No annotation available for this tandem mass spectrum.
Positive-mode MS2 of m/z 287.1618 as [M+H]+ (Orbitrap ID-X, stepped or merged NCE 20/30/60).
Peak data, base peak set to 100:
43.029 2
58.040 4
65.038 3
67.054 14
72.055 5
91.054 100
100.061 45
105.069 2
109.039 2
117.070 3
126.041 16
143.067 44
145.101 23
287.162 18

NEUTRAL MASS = 286.1542
FRAGMENTS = 145.101 C11H13+; 143.067 C3H7N6O+; 126.041 C3H4N5O+; 100.061 C2H6N5+; 91.054 C7H7+
DIAGNOSTIC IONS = 91.054 = benzyl/tropylium
FORMULA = C14H18N6O
SMILES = Cn1nnc(NC(=O)NCC2CC(c3ccccc3)C2)n1
